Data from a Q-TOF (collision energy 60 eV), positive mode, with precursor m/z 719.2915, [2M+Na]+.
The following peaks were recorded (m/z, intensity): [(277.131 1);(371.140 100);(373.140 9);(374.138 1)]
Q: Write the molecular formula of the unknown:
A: C18H24N2O3S
Q: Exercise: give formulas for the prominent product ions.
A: 371.140 C18H24N2NaO3S+
Q: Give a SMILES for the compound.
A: CCS(=O)(=O)N1CCCC1c1nc(-c2ccccc2)c(C(C)C)o1
